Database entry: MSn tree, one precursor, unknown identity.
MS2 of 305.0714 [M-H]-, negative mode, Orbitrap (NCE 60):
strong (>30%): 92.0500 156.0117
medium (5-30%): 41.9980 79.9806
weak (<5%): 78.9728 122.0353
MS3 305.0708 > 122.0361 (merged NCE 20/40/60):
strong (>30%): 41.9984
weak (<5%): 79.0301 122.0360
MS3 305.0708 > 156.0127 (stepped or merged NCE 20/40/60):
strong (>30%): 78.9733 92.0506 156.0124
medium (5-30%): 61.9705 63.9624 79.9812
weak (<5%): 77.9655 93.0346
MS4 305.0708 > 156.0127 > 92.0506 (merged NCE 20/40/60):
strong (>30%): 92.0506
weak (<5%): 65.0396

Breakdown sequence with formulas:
C13H13N4O3S- -(C8H9NO2S)-> C5H4N3O-
C13H13N4O3S- -(C7H7N3O)-> C6H6NO2S-
Neutral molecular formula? C13H14N4O3S
Inferred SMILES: O=C(NCCNS(=O)(=O)c1ccccc1)c1cnccn1
